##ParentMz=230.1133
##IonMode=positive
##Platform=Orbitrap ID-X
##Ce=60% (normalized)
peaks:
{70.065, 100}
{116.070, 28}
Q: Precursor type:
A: [M+H]+
Q: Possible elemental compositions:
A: C7H17F2N3OS (-0.1 ppm), C9H15N3O4 (-1.0 ppm), C10H16FN3S (+4.9 ppm)
Q: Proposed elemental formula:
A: C9H15N3O4
Q: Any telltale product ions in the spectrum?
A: 70.065 = pyrrolinium (proline/pyrrolidine immonium)
Q: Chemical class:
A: Carboxylic acids and derivatives / Amino acids, peptides, and analogues
Q: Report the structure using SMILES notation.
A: NCC(=O)NCC(=O)N1CCCC1C(=O)O
Q: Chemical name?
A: H-Gly-Gly-Pro-OH
